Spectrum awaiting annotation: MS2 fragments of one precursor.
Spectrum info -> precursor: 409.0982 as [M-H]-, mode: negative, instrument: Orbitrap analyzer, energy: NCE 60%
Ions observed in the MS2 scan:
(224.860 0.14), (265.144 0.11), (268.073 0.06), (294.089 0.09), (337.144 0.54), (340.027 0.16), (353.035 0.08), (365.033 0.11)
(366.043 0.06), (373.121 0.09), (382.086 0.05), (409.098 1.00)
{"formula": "C22H20Cl2N4", "smiles": "Clc1ccc(Nc2nc3ccccc3c3nc(C4CCCCC4)[nH]c23)cc1Cl"}
